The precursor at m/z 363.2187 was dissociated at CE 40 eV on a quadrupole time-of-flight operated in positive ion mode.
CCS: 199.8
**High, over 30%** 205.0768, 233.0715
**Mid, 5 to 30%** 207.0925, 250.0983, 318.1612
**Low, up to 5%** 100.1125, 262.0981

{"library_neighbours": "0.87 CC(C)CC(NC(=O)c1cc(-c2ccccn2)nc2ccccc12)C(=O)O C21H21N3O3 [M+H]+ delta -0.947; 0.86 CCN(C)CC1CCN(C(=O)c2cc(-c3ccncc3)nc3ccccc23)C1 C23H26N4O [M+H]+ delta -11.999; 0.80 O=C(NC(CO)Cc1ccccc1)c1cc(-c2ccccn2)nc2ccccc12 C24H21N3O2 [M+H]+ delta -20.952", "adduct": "[M+H]+", "candidate_formulas": "C22H26N4O (+2.1 ppm), C18H34O5S (-3.5 ppm), C16H28F2N4O3 (-4.2 ppm), C20H36Cl2O (-8.0 ppm); 36 CHNOPSFCl formulas within 10 ppm", "formula": "C22H26N4O", "fragments": "250.0983 C15H12N3O+, 233.0715 C15H9N2O+, 205.0768 C14H9N2+", "smiles": "c12ccccc1nc(-c1ccncc1)cc2C(=O)NCC(C(C)C)N(C)C"}
